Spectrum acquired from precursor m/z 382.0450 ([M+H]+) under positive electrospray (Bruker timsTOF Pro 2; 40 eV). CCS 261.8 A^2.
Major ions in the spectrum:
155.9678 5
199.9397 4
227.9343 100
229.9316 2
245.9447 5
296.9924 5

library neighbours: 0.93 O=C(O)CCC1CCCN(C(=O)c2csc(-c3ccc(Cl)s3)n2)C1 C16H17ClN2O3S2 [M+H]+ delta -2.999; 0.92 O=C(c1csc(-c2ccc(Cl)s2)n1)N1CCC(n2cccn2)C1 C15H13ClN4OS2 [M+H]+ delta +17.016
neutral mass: 381.0372
formula: C16H16ClN3O2S2
precursor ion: C16H17ClN3O2S2+
fragments: 296.9924 C12H10ClN2OS2+, 227.9343 C8H3ClNOS2+, 199.9397 C7H3ClNS2+
rdbe: 10
smiles: O=C(NC1CC1)C1CCCN1C(=O)c1csc(-c2ccc(Cl)s2)n1
